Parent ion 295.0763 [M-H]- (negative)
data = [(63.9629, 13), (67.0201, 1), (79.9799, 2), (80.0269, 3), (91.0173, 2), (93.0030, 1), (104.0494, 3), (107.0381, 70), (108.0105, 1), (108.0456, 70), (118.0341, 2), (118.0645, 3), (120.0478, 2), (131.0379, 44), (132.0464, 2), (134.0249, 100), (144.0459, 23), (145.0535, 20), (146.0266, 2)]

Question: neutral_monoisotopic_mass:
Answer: 296.0831
Question: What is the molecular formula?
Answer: C13H16N2O4S
Question: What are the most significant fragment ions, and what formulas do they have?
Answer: 145.0535 C9H7NO-, 144.0459 C9H6NO-, 134.0249 C7H4NO2-, 131.0379 C8H5NO-, 108.0456 C6H6NO-, 107.0381 C6H5NO-, 104.0494 C7H6N-, 63.9629 O2S-
Question: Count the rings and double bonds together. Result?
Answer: 7
Question: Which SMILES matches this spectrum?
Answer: O(CC#C)c1cccc(NC(=O)CNS(=O)(=O)CC)c1
Question: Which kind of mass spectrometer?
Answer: Bruker timsTOF Pro 2
Question: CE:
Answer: 60 eV
Question: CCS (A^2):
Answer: 172.2
